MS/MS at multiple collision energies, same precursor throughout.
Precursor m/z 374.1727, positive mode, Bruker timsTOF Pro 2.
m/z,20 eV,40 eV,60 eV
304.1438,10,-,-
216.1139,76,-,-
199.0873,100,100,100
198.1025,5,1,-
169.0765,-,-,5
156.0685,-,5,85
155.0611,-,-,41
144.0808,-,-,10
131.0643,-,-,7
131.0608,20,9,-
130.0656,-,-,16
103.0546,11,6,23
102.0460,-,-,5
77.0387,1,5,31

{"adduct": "[M+H]+", "fragments": "304.1438 C19H18N3O+; 216.1139 C12H14N3O+; 199.0873 C12H11N2O+; 156.0685 C10H8N2+; 155.0611 C10H7N2+; 77.0387 C6H5+", "formula": "C20H19N7O", "smiles": "Cc1ccc(-n2nc(C(=O)NC(c3ccccc3)c3nnn[nH]3)cc2C)cc1"}
